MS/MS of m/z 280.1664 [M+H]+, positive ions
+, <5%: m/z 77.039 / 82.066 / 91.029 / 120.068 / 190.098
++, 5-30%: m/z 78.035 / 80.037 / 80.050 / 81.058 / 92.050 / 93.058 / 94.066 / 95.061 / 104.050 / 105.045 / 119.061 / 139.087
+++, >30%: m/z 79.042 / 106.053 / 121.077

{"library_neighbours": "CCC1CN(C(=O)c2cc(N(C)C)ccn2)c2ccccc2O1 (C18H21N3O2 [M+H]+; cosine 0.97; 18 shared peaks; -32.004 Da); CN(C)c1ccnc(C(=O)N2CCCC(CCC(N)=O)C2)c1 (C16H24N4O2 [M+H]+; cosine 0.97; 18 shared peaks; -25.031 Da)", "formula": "C14H21N3O3", "fragments": "121.077 C7H9N2+, 106.053 C6H6N2+, 94.066 C6H8N+, 80.050 C5H6N+, 79.042 C5H5N+", "rdbe": "6", "smiles": "c1(N(C)C)ccnc(C(=O)N2CC(OC)CC2CO)c1", "instrument": "Bruker timsTOF Pro 2", "collision_energy": "60 eV", "ccs": "165.0"}
